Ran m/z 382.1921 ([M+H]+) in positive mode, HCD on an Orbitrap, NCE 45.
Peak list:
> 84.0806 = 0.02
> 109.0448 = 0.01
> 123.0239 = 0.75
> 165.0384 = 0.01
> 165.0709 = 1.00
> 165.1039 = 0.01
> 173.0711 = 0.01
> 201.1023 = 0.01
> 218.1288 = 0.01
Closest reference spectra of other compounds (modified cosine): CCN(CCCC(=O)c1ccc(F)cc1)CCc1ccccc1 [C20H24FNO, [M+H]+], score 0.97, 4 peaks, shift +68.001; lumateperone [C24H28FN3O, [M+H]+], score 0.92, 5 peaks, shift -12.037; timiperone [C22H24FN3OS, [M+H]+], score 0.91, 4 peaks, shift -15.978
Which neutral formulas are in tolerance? C14H28FN5O4S (+0.6 ppm), C14H25F6N3O2 (-0.7 ppm), C22H24FN3O2 (-1.1 ppm), C23H28NO2P (-2.5 ppm); 31 CHNOPSFCl formulas within 5 ppm
So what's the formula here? C22H24FN3O2
State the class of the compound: Organic oxygen compounds > Organooxygen compounds > Carbonyl compounds
Structure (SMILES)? O=C(CCCN1CCC(n2c(=O)[nH]c3ccccc32)CC1)c1ccc(F)cc1
Proposed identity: Benperidol
